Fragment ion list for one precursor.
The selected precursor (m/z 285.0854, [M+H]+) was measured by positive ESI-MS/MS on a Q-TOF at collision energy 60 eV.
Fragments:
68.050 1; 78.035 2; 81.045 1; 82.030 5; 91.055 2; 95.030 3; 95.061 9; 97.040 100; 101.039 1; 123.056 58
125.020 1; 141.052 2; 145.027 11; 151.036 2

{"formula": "C13H11F3N2O2", "groups": "benzene ring, trifluoromethyl", "smiles": "O=c1cccnn1CCOc1ccc(C(F)(F)F)cc1"}
